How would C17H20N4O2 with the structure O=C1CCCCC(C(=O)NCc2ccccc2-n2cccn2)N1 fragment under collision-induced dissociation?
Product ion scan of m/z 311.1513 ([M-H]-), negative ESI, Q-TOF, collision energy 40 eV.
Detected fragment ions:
strong (>30%): 116.0506 [C8H6N-] 145.0765 [C9H9N2-]
medium (5-30%): 143.0611 [C9H7N2-] 179.0822 183.0555 [C11H7N2O-] 311.1527 [C17H19N4O2-] 171.0569 [C10H7N2O-] 138.0553 [C7H8NO2-] 130.0660 [C9H8N-]
weak (<5%): 112.0765 [C6H10NO-] 67.0303 [C3H3N2-] 110.0610 [C6H8NO-] 157.0401 172.0882 [C10H10N3-] 155.0813 [C7H11N2O2-] 198.0657 [C11H8N3O-]
